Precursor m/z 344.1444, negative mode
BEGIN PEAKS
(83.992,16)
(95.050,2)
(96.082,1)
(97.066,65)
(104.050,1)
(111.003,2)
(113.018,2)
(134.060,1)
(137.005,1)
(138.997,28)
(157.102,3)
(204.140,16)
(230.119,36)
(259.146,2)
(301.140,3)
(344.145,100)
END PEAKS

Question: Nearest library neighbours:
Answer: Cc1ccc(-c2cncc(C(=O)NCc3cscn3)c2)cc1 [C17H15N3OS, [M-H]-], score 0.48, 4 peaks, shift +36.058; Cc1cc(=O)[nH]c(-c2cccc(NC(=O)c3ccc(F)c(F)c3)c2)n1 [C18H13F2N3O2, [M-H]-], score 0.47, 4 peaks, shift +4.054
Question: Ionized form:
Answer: [M-H]-
Question: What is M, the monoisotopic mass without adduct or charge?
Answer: 345.1511
Question: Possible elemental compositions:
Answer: C18H23N3O2S (+1.7 ppm), C17H25ClFNO3 (+2.8 ppm), C10H27N5O4S2 (+3.6 ppm), C19H24NO3P (+6.7 ppm); 58 CHNOPSFCl formulas within 10 ppm
Question: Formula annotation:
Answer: C18H23N3O2S
Question: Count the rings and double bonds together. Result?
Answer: 9
Question: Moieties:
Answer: alcohol; urea; benzene ring; thiazole
Question: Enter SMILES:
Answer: O=C(NCc1nccs1)NC(c1ccccc1)C1(CO)CCCC1
Question: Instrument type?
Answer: Bruker timsTOF Pro 2
Question: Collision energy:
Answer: 20/40/60 eV combined
Question: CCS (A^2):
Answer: 184.1
